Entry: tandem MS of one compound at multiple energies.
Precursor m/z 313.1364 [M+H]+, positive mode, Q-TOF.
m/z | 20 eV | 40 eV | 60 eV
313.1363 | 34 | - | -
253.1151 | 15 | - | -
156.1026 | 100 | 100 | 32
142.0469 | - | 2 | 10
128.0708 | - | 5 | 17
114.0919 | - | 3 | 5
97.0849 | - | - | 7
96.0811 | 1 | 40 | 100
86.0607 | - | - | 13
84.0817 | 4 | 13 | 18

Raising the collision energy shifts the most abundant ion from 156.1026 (C8H14NO2+) to 96.0811 (C6H10N+).
{"formula": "C15H18F2N2O3", "name": "3-{2-[(3,5-difluorophenyl)carbamoyl]piperidin-1-yl}propanoic acid", "smiles": "O=C(O)CCN1CCCCC1C(=O)Nc1cc(F)cc(F)c1"}
